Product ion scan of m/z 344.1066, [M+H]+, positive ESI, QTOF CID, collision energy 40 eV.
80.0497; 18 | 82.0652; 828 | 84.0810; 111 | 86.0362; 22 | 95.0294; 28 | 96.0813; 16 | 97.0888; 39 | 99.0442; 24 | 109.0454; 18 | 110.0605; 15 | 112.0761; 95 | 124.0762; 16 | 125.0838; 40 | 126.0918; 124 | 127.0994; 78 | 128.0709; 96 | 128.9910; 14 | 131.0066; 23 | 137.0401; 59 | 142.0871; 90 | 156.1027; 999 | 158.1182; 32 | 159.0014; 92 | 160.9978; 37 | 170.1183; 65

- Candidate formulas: C16H19ClFNO4 (+1.9 ppm), C11H23Cl2N5OS (-2.1 ppm), C16H22ClNO3S (-4.6 ppm), C11H17ClF3N5O2 (-8.6 ppm); 76 CHNOPSFCl formulas within 10 ppm
- Identify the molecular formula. C16H19ClFNO4
- If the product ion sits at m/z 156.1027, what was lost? C8H6ClFO2
- Compute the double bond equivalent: 7
- What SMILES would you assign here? C1CC(C(=O)OCC)CCN1C(=O)COc1ccc(F)cc1Cl
